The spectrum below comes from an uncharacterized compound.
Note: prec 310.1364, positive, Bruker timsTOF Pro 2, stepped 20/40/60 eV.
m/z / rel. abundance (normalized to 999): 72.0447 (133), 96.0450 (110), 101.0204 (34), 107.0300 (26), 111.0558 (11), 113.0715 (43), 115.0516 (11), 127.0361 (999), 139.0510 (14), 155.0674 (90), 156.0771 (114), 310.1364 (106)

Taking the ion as [M+H]+, the neutral mass is 310.1364 - 1.0073 = 309.1291 Da.
Accurate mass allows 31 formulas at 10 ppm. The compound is C15H17F2N3O2 (+0.8 ppm, 8 rings plus double bonds).
Working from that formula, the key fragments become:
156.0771 C6H10N3O2+, loss of C9H8F2
155.0674 C9H9F2+, loss of C6H9N3O2
127.0361 C7H5F2+, loss of C8H13N3O2
113.0715 C5H9N2O+, loss of C10H9F2NO
These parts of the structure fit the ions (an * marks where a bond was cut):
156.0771 *NC(=O)NCc1cc(C)no1
155.0674 *C(CC)c1cc(F)ccc1F
127.0361 *C(*)c1cc(F)ccc1F
113.0715 *NCc1cc(C)no1
Compound: 1-[1-(2,5-difluorophenyl)propyl]-3-[(3-methyl-1,2-oxazol-5-yl)methyl]urea. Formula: C15H17F2N3O2. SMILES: CCC(NC(=O)NCc1cc(C)no1)c1cc(F)ccc1F.
